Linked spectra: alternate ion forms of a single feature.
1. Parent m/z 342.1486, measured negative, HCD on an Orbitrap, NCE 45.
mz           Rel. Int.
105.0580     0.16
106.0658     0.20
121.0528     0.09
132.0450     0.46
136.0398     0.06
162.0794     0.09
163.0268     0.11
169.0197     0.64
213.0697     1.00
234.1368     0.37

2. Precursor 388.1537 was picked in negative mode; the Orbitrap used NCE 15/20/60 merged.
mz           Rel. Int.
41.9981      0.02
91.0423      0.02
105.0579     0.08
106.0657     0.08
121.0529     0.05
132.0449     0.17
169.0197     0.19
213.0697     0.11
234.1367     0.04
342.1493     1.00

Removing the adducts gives 343.1559 from 342.1486 as [M-H]-, 343.1555 from 388.1537 as [M+HCOO]-.
Composition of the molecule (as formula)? C15H25N3O4S. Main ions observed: from the [M-H]- precursor, 234.1368 C13H18N2O2-; 213.0697 C9H13N2O2S-; 169.0197 C7H7NO2S-; 132.0450 C8H6NO-; 106.0658 C7H8N-. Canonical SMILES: COCCCN(C)C(=O)Nc1ccc(S(=O)(=O)N(C)C)c(C)c1.
